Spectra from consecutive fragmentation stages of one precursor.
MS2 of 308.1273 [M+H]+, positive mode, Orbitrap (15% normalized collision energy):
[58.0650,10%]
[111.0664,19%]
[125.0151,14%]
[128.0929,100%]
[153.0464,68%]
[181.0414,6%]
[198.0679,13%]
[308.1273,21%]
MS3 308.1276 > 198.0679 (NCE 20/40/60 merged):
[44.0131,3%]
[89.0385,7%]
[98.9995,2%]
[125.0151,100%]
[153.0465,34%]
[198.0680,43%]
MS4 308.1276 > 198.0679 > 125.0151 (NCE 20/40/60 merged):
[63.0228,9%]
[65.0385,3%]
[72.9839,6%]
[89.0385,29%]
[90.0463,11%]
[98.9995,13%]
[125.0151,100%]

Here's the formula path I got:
C14H19ClN5O+ -(C4H6N4)-> C10H13ClNO+ -(C3H7NO)-> C7H6Cl+
{"formula": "C14H18ClN5O", "smiles": "CC(Cc1ccccc1Cl)C(=O)NC(C)(C)c1nn[nH]n1", "name": "3-(2-chlorophenyl)-2-methyl-N-[2-(1H-1,2,3,4-tetrazol-5-yl)propan-2-yl]propanamide"}
